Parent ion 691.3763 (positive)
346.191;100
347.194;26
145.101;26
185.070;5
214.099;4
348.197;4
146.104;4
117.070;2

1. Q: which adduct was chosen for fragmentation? [2M+H]+
2. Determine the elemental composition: C22H23N3O
3. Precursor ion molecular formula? C44H47N6O2+
4. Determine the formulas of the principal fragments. 346.191 C22H24N3O+; 214.099 C12H12N3O+; 185.070 C11H9N2O+; 145.101 C11H13+
5. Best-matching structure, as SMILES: O=C(Cc1ccc(-n2cccn2)cc1)NCc1ccc(C2CCC2)cc1
6. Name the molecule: N-[(4-cyclobutylphenyl)methyl]-2-[4-(1H-pyrazol-1-yl)phenyl]acetamide
7. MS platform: Bruker timsTOF Pro 2
8. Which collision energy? 40 eV
9. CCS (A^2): 262.3
